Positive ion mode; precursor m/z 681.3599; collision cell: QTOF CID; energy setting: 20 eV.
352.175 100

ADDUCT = [2M+Na]+
FORMULA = C17H23N5O2
FRAGMENTS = 352.175 C17H23N5NaO2+
